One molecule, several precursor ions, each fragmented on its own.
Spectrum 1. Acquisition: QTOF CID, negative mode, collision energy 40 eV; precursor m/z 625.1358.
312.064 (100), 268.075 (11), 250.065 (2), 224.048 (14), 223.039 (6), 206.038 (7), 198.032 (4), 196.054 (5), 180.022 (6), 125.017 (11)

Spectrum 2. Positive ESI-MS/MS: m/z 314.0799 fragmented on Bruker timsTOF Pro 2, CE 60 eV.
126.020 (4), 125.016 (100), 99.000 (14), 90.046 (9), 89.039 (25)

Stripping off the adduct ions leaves 313.0715 from 625.1358 as [2M-H]-, 313.0726 from 314.0799 as [M+H]+.
1. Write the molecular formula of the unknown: C14H16ClNO5
2. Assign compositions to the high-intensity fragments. from the [M+H]+ precursor, 125.016 C7H6Cl+, 89.039 C7H5+
3. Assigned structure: O=C(O)CN(Cc1ccc(Cl)cc1)C(=O)C1COCCO1
